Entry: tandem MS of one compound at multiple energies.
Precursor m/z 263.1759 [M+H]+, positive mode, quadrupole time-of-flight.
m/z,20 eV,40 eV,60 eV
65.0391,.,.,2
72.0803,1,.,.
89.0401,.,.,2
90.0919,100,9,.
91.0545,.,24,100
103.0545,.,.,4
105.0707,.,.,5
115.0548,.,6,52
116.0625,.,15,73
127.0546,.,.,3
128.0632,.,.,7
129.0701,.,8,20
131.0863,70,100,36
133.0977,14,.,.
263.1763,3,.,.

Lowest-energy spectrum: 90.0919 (C4H12NO+) on top. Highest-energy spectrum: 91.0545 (C7H7+) on top.
Q: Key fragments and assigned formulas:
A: 133.0977 C5H13N2O2+, 131.0863 C10H11+, 129.0701 C10H9+, 116.0625 C9H8+, 115.0548 C9H7+, 91.0545 C7H7+, 90.0919 C4H12NO+
Q: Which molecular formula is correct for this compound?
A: C15H22N2O2
Q: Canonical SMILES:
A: CCC(CO)NC(=O)NC1CCc2c(C)cccc21
